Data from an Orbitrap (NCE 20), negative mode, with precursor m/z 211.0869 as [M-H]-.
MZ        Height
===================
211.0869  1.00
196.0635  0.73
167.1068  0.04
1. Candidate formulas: C5H16N4O3S (-0.6 ppm), C8H12F4N2 (+2.4 ppm), C13H12N2O (-3.7 ppm); 4 CHNOPSFCl formulas within 5 ppm
2. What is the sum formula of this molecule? C13H12N2O
3. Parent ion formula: C13H11N2O-
4. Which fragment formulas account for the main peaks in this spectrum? 196.0635 C12H8N2O-
5. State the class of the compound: Alkaloids and derivatives / Harmala alkaloids
6. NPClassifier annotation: Alkaloids; Tryptophan alkaloids
7. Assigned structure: COc1ccc2c(c1)[nH]c1c(C)nccc12
8. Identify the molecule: Harmine
